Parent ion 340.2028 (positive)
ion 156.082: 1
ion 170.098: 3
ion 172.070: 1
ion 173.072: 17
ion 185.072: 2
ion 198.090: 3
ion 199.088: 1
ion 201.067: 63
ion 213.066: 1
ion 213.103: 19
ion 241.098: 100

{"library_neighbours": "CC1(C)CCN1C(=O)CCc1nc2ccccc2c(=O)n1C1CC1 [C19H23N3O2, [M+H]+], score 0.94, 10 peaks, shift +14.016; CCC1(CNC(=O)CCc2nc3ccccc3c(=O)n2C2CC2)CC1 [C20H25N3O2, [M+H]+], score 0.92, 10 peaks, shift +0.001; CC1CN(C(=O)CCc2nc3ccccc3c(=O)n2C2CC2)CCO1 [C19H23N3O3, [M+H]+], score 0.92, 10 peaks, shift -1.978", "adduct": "[M+H]+", "candidate_formulas": "C15H28F3N3S (-0.2 ppm), C20H25N3O2 (+2.5 ppm), C10H29N9S2 (-9.5 ppm); 29 CHNOPSFCl formulas within 10 ppm", "formula": "C20H25N3O2", "precursor_ion": "C20H26N3O2+", "fragments": "241.098 C14H13N2O2+, 213.103 C13H13N2O+, 201.067 C11H9N2O2+, 173.072 C10H9N2O+", "groups": "amide, benzene ring, pyrimidine", "smiles": "CCN(CC1CC1)C(=O)CCc1nc2ccccc2c(=O)n1C1CC1", "instrument": "Bruker timsTOF Pro 2", "collision_energy": "40 eV", "ccs": "185.9"}
